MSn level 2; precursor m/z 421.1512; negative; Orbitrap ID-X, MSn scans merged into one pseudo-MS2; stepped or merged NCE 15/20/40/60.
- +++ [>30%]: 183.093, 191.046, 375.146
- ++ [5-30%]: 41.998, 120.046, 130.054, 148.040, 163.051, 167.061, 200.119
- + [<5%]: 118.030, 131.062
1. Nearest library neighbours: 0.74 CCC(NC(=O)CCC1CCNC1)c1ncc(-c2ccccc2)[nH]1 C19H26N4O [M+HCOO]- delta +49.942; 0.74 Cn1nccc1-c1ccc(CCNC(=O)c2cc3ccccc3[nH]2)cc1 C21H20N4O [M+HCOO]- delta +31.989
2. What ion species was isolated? [M+HCOO]-
3. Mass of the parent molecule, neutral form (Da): 376.1535
4. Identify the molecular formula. C21H20N4O3
5. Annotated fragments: 375.146 C21H19N4O3-, 200.119 C12H14N3-, 191.046 C9H7N2O3-, 183.093 C12H11N2-, 167.061 C11H7N2-, 148.040 C8H6NO2-, 120.046 C7H6NO-, 41.998 CNO-
6. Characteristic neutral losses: CH2O2 (formic acid from the adduct) to 375.146
7. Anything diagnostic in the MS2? 41.998 = cyanate
8. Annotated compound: [2-(1H-benzimidazol-2-yl)piperidin-1-yl](3-hydroxy-2H-1,4-benzoxazin-6-yl)methanone
9. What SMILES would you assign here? O=C1COc2ccc(C(=O)N3CCCCC3c3nc4ccccc4[nH]3)cc2N1
